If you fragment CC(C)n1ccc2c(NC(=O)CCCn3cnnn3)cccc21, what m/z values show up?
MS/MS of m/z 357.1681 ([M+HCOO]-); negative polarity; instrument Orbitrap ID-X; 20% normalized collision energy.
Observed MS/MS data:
MODERATE: m/z 44.998 173.108 [C11H13N2-]
INTENSE: m/z 69.020 [CHN4-] 109.040 283.156 311.162 [C16H19N6O-]
